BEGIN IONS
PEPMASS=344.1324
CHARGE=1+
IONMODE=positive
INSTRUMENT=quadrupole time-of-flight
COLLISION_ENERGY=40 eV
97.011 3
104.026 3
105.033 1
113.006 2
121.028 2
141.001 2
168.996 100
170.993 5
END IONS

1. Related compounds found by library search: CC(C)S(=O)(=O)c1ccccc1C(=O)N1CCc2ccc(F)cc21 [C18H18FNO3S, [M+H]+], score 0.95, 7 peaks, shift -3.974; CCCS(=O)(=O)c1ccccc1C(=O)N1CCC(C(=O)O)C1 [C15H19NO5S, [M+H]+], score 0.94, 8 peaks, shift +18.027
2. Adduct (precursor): [M+H]+
3. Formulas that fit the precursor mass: C10H22ClN5O6 (-2.1 ppm), C19H21NO3S (+2.6 ppm), C16H17N5O4 (-8.5 ppm), C15H25Cl2F2NO (-8.8 ppm), C11H19F6NO4 (+9.6 ppm); 61 CHNOPSFCl formulas within 10 ppm
4. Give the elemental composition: C19H21NO3S
5. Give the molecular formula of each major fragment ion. 168.996 C7H5O3S+; 104.026 C7H4O+
6. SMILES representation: CC1CN(C(=O)c2ccccc2S(=O)(=O)C(C)C)c2ccccc21
